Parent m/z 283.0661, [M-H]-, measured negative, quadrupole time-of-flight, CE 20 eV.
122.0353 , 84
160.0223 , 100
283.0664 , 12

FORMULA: C14H12N4OS
FRAGMENTS: 160.0223 C9H6NS-, 122.0353 C5H4N3O-
NAME: 2-phenyl-N-[(1H-pyrazol-3-yl)methyl]-1,3-thiazole-5-carboxamide
SMILES: O=C(NCc1cc[nH]n1)c1cnc(-c2ccccc2)s1
